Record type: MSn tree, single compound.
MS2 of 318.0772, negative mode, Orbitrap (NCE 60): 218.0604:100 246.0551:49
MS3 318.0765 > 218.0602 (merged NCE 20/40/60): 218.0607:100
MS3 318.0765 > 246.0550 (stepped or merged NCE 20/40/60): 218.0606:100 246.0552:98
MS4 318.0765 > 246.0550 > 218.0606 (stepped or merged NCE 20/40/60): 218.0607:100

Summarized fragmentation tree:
C19H12NO4- -(C4H4O3)-> C15H8NO-
C19H12NO4- -(C3H4O2)-> C16H8NO2- -(CO)-> C15H8NO-
Question: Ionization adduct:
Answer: [M-H]-
Question: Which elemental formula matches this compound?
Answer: C19H13NO4
Question: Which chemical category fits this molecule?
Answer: Benzenoids > Anthracenes
Question: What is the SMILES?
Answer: CCOC(=O)c1c2c3c(cccc3[nH]c1=O)C(=O)c1ccccc1-2
Question: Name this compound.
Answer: NQDI-1
